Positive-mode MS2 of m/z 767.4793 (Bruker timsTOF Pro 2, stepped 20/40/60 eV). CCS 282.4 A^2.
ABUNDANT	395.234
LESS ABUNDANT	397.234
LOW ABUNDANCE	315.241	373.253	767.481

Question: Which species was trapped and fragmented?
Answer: [2M+Na]+
Question: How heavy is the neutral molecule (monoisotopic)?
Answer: 372.2447
Question: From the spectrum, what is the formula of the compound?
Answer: C19H36N2O3S
Question: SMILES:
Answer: CC1CC(CCNC(=O)NC2CCCC(S(C)(=O)=O)C2)CC(C)(C)C1
